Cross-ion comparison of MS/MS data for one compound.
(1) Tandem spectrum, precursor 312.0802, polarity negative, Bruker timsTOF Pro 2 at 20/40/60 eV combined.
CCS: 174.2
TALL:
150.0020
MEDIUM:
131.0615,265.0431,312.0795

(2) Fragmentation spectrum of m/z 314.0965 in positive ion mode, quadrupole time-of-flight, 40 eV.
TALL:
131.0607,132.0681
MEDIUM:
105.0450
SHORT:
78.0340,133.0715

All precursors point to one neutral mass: 313.0875 from 312.0802 as [M-H]-; 313.0892 from 314.0965 as [M+H]+.
Formula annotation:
C16H15N3O2S
Exercise: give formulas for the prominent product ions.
from the [M-H]- precursor, 265.0431 C15H9N2OS-; 150.0020 C7H4NOS-; 131.0615 C8H7N2-
Q: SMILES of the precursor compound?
CONC(=O)c1ccccc1SCc1cn2ccccc2n1
